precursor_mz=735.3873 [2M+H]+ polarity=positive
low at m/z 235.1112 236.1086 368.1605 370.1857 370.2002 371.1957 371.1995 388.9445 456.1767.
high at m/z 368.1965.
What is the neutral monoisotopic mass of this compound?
367.1896
Predicted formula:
C21H25N3O3
Which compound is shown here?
5-oxo-N-(6-oxo-1-propyl-1,6-dihydropyridin-3-yl)-1-(2-phenylethyl)pyrrolidine-3-carboxamide
Any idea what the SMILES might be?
CCCn1cc(NC(=O)C2CC(=O)N(CCc3ccccc3)C2)ccc1=O
Instrument:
Bruker timsTOF Pro 2
CE:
40 eV
CCS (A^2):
283.7
